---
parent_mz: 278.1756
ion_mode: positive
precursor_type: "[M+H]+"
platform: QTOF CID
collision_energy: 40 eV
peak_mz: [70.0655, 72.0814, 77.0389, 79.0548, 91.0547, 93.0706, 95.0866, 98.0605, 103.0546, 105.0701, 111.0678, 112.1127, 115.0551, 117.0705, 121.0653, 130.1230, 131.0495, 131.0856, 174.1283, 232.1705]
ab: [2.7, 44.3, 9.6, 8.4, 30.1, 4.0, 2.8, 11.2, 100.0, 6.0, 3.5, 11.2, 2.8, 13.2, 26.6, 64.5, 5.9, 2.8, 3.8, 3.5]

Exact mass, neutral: 277.1678
What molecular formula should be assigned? C16H23NO3
Which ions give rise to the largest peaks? 130.1230 C7H16NO+, 103.0546 C8H7+, 72.0814 C4H10N+
Diagnostic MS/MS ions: 91.0547 = benzyl/tropylium, 77.0389 = phenyl
Rings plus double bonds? 6
Assigned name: (2S)-2-hydroxy-3-phenyl-1-[(5S)-2,2,5-trimethylmorpholin-4-yl]propan-1-one
Which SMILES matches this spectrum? N1(C(=O)C(O)Cc2ccccc2)CC(C)(C)OCC1C
